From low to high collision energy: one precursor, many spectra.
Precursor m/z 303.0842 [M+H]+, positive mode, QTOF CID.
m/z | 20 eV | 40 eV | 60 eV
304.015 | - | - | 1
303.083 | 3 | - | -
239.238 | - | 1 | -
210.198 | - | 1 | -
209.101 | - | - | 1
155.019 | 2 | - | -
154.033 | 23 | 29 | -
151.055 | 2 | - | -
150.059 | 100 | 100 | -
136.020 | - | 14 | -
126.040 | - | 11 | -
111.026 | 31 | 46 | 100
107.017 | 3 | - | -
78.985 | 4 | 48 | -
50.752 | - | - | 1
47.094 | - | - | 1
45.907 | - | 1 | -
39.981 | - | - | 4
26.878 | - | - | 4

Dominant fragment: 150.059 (C5H12NO2S+) at low energy, 111.026 (C6H7S+) at high energy.
FRAGMENTS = 154.033 C7H8NOS+; 150.059 C5H12NO2S+; 136.020 C7H6NS+; 111.026 C6H7S+; 78.985 CH3O2S+
FORMULA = C12H18N2O3S2
SMILES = CC1CS(=O)(=O)CCN1C(=O)NCCc1cccs1
